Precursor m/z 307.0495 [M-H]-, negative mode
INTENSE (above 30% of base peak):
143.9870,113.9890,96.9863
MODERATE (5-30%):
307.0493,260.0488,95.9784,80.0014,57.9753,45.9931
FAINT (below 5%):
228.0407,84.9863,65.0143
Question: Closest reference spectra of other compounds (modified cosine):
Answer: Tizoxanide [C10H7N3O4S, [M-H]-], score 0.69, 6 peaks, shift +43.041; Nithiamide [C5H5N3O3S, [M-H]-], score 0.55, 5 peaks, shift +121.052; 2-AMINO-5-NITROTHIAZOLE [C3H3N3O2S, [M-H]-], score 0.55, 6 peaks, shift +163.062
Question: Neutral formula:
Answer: C12H12N4O4S
Question: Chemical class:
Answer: Azoles / Thiazoles
Question: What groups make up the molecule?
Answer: methoxy; nitro; urea; benzene ring; thiazole
Question: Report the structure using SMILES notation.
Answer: COc1ccc(CNC(=O)Nc2ncc([N+](=O)[O-])s2)cc1
Question: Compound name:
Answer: AR-A014418
Question: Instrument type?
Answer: Orbitrap ID-X, MSn scans merged into one pseudo-MS2
Question: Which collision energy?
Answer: stepped or merged NCE 20/30/40/60
